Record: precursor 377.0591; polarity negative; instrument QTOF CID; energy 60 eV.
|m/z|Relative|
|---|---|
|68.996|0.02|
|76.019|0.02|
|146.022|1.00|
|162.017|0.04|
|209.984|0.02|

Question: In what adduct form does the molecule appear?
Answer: [M-H]-
Question: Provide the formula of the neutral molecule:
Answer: C15H14F4N2O3S
Question: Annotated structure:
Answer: COCC(NS(=O)(=O)c1ccc(C(F)(F)F)nc1)c1ccc(F)cc1
